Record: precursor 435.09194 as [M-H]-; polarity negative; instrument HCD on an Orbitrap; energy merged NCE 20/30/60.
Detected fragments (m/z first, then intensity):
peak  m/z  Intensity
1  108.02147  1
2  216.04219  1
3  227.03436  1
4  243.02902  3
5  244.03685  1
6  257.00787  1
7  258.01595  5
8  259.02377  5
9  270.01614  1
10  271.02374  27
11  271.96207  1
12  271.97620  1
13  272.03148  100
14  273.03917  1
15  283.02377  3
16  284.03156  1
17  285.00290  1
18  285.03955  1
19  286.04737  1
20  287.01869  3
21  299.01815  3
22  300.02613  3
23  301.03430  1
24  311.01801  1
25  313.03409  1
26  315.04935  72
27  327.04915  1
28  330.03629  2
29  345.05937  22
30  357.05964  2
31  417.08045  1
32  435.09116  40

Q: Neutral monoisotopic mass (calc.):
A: 436.1006
Q: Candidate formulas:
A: C12H23F2N4O7PS (-0.2 ppm), C16H18FN8O2PS (-0.7 ppm), C20H20O11 (-3.1 ppm); 150 CHNOPSFCl formulas within 5 ppm
Q: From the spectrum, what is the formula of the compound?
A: C20H20O11
Q: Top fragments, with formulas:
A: 345.05937 C17H13O8-, 315.04935 C16H11O7-, 283.02377 C15H7O6-, 272.03148 C14H8O6-, 271.02374 C14H7O6-, 259.02377 C13H7O6-, 258.01595 C13H6O6-
Q: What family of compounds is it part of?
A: Organoheterocyclic compounds > Benzopyrans > 1-benzopyrans
Q: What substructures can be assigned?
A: phenol; alcohol; methoxy; benzene ring
Q: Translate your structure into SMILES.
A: COc1c(O)ccc2c(=O)c3c(O)c(C4OC(CO)C(O)C(O)C4O)c(O)cc3oc12
Q: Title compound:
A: Irisxanthone
